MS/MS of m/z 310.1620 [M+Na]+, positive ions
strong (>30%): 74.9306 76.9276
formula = C14H25NO5
instrument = Orbitrap ID-X
collision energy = NCE 60%
